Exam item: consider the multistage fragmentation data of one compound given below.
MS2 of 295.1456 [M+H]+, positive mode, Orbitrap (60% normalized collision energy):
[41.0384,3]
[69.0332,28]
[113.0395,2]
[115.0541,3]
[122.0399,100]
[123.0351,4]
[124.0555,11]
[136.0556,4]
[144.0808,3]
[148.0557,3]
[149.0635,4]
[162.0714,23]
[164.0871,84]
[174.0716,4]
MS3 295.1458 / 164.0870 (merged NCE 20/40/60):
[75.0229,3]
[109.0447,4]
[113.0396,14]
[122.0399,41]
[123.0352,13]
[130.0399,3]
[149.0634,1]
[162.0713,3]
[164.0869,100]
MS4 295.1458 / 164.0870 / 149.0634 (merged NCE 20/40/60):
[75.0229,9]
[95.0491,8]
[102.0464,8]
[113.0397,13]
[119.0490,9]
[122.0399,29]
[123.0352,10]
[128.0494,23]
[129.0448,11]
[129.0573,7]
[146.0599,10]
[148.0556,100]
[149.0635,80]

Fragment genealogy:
C15H20FN2O3+, minus C5H9NO3 gives C10H11FN+, minus CH3 gives C9H8FN+
Give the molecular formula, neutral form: C15H19FN2O3. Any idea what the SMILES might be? COC(=O)CCNC(=O)C1CCN(c2ccccc2F)C1.
